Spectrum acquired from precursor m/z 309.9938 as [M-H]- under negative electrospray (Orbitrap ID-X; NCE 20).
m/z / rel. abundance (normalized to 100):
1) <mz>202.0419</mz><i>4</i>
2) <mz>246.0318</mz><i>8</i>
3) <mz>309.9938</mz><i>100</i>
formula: C13H10ClNO4S
smiles: O=C(O)c1ccc(S(=O)(=O)Nc2ccc(Cl)cc2)cc1
